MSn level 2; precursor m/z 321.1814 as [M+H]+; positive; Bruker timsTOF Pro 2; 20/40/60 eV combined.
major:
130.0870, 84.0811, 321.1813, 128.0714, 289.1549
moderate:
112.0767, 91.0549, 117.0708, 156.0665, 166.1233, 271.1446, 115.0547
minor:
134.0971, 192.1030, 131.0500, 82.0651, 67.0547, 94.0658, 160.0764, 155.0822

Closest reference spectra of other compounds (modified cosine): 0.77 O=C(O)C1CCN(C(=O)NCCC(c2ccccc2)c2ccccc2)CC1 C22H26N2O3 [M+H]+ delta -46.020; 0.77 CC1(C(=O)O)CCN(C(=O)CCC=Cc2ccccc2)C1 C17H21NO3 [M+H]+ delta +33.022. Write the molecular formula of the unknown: C17H24N2O4. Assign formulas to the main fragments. 289.1549 C16H21N2O3+, 130.0870 C6H12NO2+, 128.0714 C6H10NO2+, 112.0767 C6H10NO+, 84.0811 C5H10N+. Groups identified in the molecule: carboxylic acid, methoxy, urea, benzene ring, piperidine. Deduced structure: COCC(Cc1ccccc1)NC(=O)N1CCCC(C(=O)O)C1. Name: (3R)-1-[(1-methoxy-3-phenylpropan-2-yl)carbamoyl]piperidine-3-carboxylic acid.
